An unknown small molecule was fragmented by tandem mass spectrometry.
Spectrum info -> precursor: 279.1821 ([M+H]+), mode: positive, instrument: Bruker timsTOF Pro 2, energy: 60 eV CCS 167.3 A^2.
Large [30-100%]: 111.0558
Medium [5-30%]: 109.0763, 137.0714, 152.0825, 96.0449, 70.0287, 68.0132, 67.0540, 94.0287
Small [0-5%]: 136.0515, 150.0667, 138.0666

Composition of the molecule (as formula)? C14H22N4O2
Functional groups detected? alcohol, methoxy, tertiary amine, aniline nitrogen, piperazine, pyrimidine
What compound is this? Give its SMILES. COc1cc(N2CCN(C3CCCC3O)CC2)ncn1
